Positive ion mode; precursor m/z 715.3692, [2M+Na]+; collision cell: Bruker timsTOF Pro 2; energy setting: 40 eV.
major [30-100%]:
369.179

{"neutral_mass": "346.1893", "formula": "C19H26N2O4", "fragments": "369.179 C19H26N2NaO4+"}
